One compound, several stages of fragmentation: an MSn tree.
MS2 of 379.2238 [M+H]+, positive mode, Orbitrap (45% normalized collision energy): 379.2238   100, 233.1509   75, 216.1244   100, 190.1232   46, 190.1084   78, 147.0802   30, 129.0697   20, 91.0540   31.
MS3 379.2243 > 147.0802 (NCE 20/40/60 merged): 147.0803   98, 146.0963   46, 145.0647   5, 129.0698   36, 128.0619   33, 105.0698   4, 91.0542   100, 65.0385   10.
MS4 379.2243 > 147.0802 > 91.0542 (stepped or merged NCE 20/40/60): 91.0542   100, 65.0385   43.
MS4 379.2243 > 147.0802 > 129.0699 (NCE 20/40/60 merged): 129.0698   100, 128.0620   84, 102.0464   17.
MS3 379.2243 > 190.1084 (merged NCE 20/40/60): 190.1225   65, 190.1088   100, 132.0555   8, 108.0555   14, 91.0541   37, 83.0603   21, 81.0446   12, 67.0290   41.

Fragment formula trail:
C21H27N6O+ -(C11H16N6)-> C10H11O+ -(C3H4O)-> C7H7+
C21H27N6O+ -(C11H16N6)-> C10H11O+ -(H2O)-> C10H9+
C21H27N6O+ -(C12H15NO)-> C9H12N5+
{"formula": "C21H26N6O", "smiles": "Cc1nc(NCCNC(=O)CCCc2ccccc2)cc(-n2ccnc2C)n1"}
